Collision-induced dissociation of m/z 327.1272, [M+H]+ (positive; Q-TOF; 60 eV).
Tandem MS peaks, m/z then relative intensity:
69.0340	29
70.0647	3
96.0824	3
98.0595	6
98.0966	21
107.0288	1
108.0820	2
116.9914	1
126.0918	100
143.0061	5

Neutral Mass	326.1197
Precursor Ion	C16H21ClFN2O2+
Formula	C16H20ClFN2O2
Smiles	O=C1CCCN1C(CC)C(=O)N(C)Cc1ccc(Cl)c(F)c1
